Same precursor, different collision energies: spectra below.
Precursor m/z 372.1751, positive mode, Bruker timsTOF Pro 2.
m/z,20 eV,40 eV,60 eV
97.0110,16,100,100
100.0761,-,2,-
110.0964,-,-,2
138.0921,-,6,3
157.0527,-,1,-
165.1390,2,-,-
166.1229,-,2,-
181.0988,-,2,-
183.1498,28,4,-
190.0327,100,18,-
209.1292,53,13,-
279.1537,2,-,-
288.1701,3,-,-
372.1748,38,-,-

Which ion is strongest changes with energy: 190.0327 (C10H8NOS+) at the low end, 97.0110 (C5H5S+) at the high end.
{"adduct": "[M+H]+", "formula": "C20H25N3O2S", "smiles": "O=C(c1cccn1Cc1cccs1)N1CCC(N2CCCCC2=O)CC1"}
